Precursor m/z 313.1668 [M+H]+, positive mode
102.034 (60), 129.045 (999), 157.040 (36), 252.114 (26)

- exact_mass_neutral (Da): 312.1586
- Which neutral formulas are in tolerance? C14H29FO2S2 (+0.7 ppm), C9H22ClFN8O (+2.0 ppm), C17H20N4O2 (+2.9 ppm), C17H28OS2 (+4.4 ppm), C14H21F5N2 (-9.5 ppm); 31 CHNOPSFCl formulas within 10 ppm
- Molecular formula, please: C17H20N4O2
- Can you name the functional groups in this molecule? amide; benzene ring; piperidine
- Structure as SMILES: NC(=O)CCC1CCCN(C(=O)c2cnc3ccccc3n2)C1
- MS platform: Bruker timsTOF Pro 2
- Energy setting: 40 eV
- Collision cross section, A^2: 171.2
